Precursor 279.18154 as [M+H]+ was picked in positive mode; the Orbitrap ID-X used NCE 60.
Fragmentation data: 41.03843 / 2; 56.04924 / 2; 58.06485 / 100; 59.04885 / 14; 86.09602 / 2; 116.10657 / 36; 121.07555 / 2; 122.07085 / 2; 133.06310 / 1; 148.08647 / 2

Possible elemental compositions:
C14H22N4O2 (0.0 ppm), C14H30OS2 (+1.6 ppm), C13H26O6 (+4.8 ppm); 5 CHNOPSFCl formulas within 5 ppm
Give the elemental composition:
C14H22N4O2
Moieties:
alcohol; tertiary amine; pyrazole
Give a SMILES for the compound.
CCN(Cc1cc(-c2cnn(C)c2C)no1)C(C)CO
